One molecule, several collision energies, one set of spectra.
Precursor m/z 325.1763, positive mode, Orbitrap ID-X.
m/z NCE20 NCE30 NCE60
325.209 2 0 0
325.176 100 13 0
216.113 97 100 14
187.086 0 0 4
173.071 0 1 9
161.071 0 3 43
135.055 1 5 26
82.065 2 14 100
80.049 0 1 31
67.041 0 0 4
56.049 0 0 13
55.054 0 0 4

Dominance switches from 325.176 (C17H21N6O+) to 82.065 (C5H8N+) across the collision energy range.
1. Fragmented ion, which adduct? [M+H]+
2. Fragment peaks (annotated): 216.113 C12H14N3O+; 161.071 C9H9N2O+; 135.055 C7H7N2O+; 82.065 C5H8N+; 80.049 C5H6N+; 56.049 C3H6N+
3. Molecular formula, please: C17H20N6O
4. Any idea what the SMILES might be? c1ccc2oc(N3CCN(Cc4nnc5n4CCC5)CC3)nc2c1
